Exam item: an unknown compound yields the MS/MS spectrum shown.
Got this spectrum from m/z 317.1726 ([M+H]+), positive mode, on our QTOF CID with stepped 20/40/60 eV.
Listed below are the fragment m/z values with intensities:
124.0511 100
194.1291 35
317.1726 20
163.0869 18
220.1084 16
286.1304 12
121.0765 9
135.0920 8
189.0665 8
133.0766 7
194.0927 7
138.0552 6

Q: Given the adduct [M+H]+, what is the neutral mass? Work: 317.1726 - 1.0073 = 316.1653 Da.
Candidates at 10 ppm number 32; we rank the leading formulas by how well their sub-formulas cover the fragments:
C15H20N6O2 +1.7 ppm, 100%
C10H21ClN10 +4.4 ppm, 86%
C12H21FN6O3 -1.9 ppm, 84%
C13H25N4O3P -3.5 ppm, 84%
C12H24N6O2S -8.9 ppm, 84%
Fragment-based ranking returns C15H20N6O2; error = +1.7 ppm, RDBE = 9.
With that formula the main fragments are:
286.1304 C14H16N5O2+, loss of methylamine (CH5N)
220.1084 C11H14N3O2+, loss of C4H7N3
194.1291 C10H16N3O+, loss of C5H5N3O
163.0869 C9H11N2O+, loss of C6H10N4O
124.0511 C5H6N3O+, loss of C10H15N3O
The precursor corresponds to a C15H20N6O2 species with structure CN1C(=O)CCC(C(=O)Nc2nccn2C)C1c1nccn1C.
